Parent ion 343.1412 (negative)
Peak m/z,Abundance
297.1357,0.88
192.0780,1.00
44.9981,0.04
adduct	[M+HCOO]-
candidate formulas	C16H18N4O2 (+0.1 ppm), C12H23FO7 (+0.7 ppm), C8H20ClFN8O (-0.9 ppm), C10H24Cl2N6 (-3.2 ppm); 14 CHNOPSFCl formulas within 5 ppm
formula	C16H18N4O2
precursor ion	C17H19N4O4-
smiles	Cc1n[nH]c(C)c1NC(=O)C1CC(=O)N(c2ccccc2)C1
instrument	Orbitrap ID-X
collision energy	NCE 15%
